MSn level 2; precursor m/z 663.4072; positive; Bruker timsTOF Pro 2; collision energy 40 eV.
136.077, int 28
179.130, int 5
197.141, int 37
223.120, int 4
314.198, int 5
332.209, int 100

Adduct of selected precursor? [2M+H]+. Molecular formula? C17H25N5O2. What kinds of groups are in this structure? amide; alcohol. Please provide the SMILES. CC(C)c1[nH]ccc1C(=O)NCC1CC(c2nncn2C)CC1O.
